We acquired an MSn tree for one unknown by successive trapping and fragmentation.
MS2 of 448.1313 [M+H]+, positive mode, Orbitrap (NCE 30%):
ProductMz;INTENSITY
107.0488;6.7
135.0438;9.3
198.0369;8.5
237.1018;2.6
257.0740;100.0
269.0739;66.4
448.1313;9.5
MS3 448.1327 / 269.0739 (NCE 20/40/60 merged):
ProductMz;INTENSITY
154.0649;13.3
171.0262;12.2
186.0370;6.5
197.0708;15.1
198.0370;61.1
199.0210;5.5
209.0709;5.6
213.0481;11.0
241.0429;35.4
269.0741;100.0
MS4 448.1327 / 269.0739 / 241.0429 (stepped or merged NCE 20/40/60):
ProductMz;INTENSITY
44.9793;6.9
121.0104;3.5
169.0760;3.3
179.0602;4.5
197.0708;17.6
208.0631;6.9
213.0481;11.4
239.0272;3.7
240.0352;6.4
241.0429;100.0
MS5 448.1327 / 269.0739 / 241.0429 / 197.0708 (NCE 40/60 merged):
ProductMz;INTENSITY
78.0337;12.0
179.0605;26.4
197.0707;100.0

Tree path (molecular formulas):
C24H22N3O4S+, minus C9H9NO3 gives C15H13N2OS+, minus C2H4 gives C13H9N2OS+, minus CS gives C12H9N2O+
{"formula": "C24H21N3O4S", "smiles": "CCN1C(=O)c2cccnc2Sc2cc(CNC(=O)C3COc4ccccc4O3)ccc21"}
